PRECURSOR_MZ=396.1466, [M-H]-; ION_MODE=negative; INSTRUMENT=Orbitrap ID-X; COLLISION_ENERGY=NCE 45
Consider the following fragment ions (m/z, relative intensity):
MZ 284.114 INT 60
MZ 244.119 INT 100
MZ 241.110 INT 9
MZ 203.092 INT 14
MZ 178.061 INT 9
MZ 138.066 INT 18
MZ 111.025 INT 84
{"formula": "C20H20FN5O3", "groups": "amide, benzene ring, pyrazole, pyrimidine, aryl fluoride", "smiles": "Cc1[nH]c(-n2nc(C3CC3)cc2NC(=O)COc2ccccc2F)nc(=O)c1C"}
